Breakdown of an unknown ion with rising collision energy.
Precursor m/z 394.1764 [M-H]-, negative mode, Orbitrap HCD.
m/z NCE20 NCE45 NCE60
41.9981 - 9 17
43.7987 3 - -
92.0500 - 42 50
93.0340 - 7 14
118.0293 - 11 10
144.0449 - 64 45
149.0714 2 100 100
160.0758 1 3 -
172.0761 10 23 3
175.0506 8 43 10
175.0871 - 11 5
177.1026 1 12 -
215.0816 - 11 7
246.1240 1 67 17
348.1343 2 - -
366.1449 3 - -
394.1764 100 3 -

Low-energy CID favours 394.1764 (C22H24N3O4-), whereas high-energy CID favours 149.0714 (C8H9N2O-).
Identify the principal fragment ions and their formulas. 246.1240 C13H16N3O2-; 215.0816 C12H11N2O2-; 177.1026 C10H13N2O-; 175.0871 C10H11N2O-; 175.0506 C9H7N2O2-; 172.0761 C11H10NO-; 149.0714 C8H9N2O-; 144.0449 C9H6NO-. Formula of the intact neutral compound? C22H25N3O4. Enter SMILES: C(=O)(NC)c1cccc(NC(=O)C2CCCN2C(=O)c2ccccc2OCC)c1.
